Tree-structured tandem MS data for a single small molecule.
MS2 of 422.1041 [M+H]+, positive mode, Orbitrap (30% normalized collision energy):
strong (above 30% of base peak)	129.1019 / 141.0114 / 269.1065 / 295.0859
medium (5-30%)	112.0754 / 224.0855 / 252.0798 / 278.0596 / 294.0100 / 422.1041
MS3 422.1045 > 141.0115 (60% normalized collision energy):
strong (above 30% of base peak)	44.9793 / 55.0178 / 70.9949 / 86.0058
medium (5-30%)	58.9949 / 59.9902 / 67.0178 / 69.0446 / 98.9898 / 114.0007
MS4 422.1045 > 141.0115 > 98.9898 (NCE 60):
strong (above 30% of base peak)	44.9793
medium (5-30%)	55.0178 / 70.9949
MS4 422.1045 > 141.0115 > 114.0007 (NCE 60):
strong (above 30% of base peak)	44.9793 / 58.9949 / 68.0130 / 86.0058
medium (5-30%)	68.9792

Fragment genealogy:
C18H21ClN5O3S+ -(C13H16ClN3O2)-> C5H5N2OS+ -(CH2N2)-> C4H3OS+
C18H21ClN5O3S+ -(C13H16ClN3O2)-> C5H5N2OS+ -(CHN)-> C4H4NOS+
{"formula": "C18H20ClN5O3S", "name": "1-[2-(2-{[(4-CHLOROPHENYL)CARBAMOYL]AMINO}-1,3-THIAZOL-4-YL)ACETYL]PIPERIDINE-4-CARBOXAMIDE", "smiles": "C(C(=O)N1CCC(C(N)=O)CC1)c1csc(NC(=O)Nc2ccc(Cl)cc2)n1"}
